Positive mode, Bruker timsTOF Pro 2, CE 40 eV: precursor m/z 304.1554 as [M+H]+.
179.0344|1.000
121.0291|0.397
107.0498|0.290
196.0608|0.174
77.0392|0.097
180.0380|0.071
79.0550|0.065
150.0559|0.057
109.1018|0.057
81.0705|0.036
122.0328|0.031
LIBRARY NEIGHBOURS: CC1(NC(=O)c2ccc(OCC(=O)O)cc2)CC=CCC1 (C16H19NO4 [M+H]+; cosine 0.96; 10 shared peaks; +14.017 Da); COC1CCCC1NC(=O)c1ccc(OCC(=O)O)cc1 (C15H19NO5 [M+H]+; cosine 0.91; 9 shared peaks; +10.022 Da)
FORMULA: C17H21NO4
FRAGMENTS: 196.0608 C9H10NO4+, 179.0344 C9H7O4+, 150.0559 C8H8NO2+, 121.0291 C7H5O2+, 109.1018 C8H13+, 107.0498 C7H7O+, 79.0550 C6H7+, 77.0392 C6H5+
SMILES: O=C(O)COc1ccc(C(=O)NC2CCC=CCCC2)cc1
